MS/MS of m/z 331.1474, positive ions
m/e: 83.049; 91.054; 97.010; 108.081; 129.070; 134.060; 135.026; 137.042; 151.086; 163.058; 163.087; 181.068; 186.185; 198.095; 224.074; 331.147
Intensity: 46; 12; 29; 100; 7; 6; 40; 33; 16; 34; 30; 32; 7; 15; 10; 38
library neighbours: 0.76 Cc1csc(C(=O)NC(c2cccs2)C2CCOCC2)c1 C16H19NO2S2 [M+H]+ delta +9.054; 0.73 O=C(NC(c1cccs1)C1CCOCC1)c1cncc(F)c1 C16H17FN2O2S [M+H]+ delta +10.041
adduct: [M+H]+
neutral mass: 330.1402
formula: C18H22N2O2S
precursor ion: C18H23N2O2S+
fragments: 181.068 C10H13OS+, 163.087 C9H11N2O+, 163.058 C10H11S+, 137.042 C8H9S+, 135.026 C8H7S+, 108.081 C7H10N+, 97.010 C5H5S+, 83.049 C5H7O+
smiles: Cc1ccccc1NC(=O)NCC1(c2cccs2)CCOCC1
instrument: Orbitrap ID-X
collision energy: merged NCE 20/30/60
